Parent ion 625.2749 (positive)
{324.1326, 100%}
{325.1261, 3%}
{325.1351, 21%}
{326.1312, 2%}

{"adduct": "[2M+Na]+", "neutral_mass": "301.1426", "formula": "C16H19N3O3", "instrument": "Bruker timsTOF Pro 2", "collision_energy": "20 eV", "ccs": "255.9"}
